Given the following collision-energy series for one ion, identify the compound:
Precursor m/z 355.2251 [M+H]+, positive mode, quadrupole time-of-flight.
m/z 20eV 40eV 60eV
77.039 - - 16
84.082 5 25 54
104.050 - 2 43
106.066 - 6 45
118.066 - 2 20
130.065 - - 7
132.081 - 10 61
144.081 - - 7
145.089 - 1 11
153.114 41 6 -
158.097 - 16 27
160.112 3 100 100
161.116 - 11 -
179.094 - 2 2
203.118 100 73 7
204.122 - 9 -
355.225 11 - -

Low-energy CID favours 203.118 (C12H15N2O+), whereas high-energy CID favours 160.112 (C11H14N+).
Q: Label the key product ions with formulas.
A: 203.118 C12H15N2O+; 160.112 C11H14N+; 158.097 C11H12N+; 153.114 C7H13N4+; 145.089 C10H11N+; 132.081 C9H10N+; 118.066 C8H8N+; 106.066 C7H8N+
Q: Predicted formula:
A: C19H26N6O
Q: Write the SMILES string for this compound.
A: O=C(NC1CCN(c2ccccc2)CC1)N1CCCC(n2cncn2)C1
